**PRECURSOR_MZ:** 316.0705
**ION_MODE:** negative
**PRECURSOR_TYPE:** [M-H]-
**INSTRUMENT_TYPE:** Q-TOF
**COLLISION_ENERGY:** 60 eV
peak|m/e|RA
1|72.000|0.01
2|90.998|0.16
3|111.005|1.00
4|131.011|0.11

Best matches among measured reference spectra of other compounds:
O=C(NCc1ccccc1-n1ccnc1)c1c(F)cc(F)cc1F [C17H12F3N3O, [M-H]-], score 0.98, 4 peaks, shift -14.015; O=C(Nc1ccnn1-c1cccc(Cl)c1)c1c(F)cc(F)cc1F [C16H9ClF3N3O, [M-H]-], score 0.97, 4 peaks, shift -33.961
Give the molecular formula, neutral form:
C16H10F3N3O
Structure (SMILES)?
O=C(Nc1ccnn1-c1ccccc1)c1c(F)cc(F)cc1F
